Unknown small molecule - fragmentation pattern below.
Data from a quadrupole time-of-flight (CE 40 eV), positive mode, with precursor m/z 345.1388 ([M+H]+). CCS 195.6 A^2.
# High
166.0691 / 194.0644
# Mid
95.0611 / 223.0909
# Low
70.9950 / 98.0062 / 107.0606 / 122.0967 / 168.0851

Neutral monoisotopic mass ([M+H]+): 345.1388 - 1.0073 = 344.1315 Da
10 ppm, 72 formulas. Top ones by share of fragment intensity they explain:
C10H20N10S2 +0.4 ppm, 100%
C17H20N4O2S +2.4 ppm, 100%
C12H21ClN8S +4.9 ppm, 100%
Fragment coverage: C17H20N4O2S equals C10H20N10S2. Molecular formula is C17H20N4O2S (+2.4 ppm, RDBE 10).
Main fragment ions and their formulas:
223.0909 C11H15N2OS+, loss of C6H6N2O
194.0644 C10H12NOS+, loss of C7H9N3O
166.0691 C9H12NS+, loss of C8H9N3O2
98.0062 C4H4NS+, loss of C13H17N3O2
95.0611 C5H7N2+, loss of C12H14N2O2S
Correct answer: Cc1nc(C2CCCC2)sc1C(=O)NCC(=O)Nc1cccnc1 with formula C17H20N4O2S
